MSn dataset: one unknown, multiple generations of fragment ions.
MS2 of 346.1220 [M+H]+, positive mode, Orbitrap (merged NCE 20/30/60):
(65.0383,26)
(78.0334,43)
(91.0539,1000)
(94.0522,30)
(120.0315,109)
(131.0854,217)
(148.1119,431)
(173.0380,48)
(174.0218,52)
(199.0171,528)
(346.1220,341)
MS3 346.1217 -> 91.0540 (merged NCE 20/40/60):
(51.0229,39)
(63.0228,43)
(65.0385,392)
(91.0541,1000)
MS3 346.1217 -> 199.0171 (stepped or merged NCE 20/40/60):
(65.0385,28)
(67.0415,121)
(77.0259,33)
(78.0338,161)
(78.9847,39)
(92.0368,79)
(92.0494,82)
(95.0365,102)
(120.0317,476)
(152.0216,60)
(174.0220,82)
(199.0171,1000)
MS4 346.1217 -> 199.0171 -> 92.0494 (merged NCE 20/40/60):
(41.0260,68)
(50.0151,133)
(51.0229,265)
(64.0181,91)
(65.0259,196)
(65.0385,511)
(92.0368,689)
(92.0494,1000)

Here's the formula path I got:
C17H20N3O3S+ -(C10H13N3O3S)-> C7H7+
C17H20N3O3S+ -(C10H13N)-> C7H7N2O3S+
{"formula": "C17H19N3O3S", "smiles": "CC1(c2ccccc2)CN(C(=O)Nc2ccc(S(C)(=O)=O)cn2)C1"}
